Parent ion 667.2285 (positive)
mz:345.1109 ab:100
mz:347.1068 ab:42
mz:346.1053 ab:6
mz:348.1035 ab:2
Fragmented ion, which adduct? [2M+Na]+. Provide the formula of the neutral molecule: C15H19ClN4O2. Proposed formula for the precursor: C30H38Cl2N8NaO4+. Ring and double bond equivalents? 8. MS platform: Bruker timsTOF Pro 2. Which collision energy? 20 eV. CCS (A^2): 241.2.
